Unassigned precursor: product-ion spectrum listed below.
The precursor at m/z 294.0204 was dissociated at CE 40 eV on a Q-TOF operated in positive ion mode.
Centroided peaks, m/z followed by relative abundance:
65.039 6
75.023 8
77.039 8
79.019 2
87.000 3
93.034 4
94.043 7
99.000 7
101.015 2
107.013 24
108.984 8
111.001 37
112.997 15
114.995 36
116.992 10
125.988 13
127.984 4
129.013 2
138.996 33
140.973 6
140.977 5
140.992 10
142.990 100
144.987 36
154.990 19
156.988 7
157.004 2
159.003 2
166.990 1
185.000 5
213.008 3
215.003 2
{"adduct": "[M+H]+", "neutral_mass": "293.0125", "precursor_ion": "C10H13ClNO5S+", "fragments": "185.000 C8H6ClO3+, 154.990 C7H4ClO2+, 138.996 C7H4ClO+, 111.001 C6H4Cl+, 108.984 C6H2Cl+, 99.000 C5H4Cl+, 77.039 C6H5+, 75.023 C6H3+", "diagnostic_ions": "77.039 = phenyl", "formula": "C10H12ClNO5S", "rdbe": "5", "smiles": "CCNS(=O)(=O)c1ccc(OCC(=O)O)c(Cl)c1"}
